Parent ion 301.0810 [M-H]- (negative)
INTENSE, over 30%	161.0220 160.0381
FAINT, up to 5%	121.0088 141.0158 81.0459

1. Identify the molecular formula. C13H13F3N2O3
2. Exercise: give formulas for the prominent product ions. 161.0220 C7H4F3O-
3. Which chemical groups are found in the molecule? amide; imide; urea; benzene ring; trifluoromethyl
4. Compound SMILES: O=C(COc1cccc(C(F)(F)F)c1)NC(=O)NC1CC1
5. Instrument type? Bruker timsTOF Pro 2
6. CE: 40 eV
7. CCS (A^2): 169.5
